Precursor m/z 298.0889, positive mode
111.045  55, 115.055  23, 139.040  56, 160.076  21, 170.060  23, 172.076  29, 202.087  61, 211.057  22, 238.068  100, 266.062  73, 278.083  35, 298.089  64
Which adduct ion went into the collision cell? [M+H]+
Formulas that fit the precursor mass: C9H19N3O4S2 (-0.3 ppm), C14H13F2NO4 (+1.2 ppm), C9H11N7O5 (-1.8 ppm), C20H11NO2 (+8.9 ppm); 41 CHNOPSFCl formulas within 10 ppm
Which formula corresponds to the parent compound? C14H13F2NO4
Identify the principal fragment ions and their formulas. 266.062 C13H10F2NO3+, 238.068 C12H10F2NO2+, 202.087 C12H12NO2+
Translate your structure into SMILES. COCc1ccc(C(=O)Nc2cccc(OC(F)F)c2)o1
Instrument: Bruker timsTOF Pro 2
Collision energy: stepped 20/40/60 eV
Collision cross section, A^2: 167.8
